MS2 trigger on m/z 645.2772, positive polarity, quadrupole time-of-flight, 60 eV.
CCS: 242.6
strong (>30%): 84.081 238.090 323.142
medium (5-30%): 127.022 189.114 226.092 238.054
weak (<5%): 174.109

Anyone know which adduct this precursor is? [2M+H]+. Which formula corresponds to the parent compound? C16H22N2O3S. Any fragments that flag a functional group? 84.081 = tetrahydropyridinium (piperidine type). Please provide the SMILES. O=C(NCc1cccc(S(=O)(=O)N2CCCCC2)c1)C1CC1. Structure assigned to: N-{[3-(piperidine-1-sulfonyl)phenyl]methyl}cyclopropanecarboxamide.
